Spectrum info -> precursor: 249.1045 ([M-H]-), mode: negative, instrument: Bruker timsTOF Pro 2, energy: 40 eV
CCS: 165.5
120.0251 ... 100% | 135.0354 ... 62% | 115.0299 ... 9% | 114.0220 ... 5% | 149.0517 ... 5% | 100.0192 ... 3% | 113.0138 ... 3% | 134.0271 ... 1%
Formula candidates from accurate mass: C13H15FN2O2 (+0.1 ppm), C8H15F5N2O (+5.3 ppm), C8H18N4O3S (+7.3 ppm); 14 CHNOPSFCl formulas within 10 ppm
Determine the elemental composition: C13H15FN2O2
Equivalents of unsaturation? 7
Structural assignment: N#Cc1c(F)cccc1NCC1(O)CCOCC1
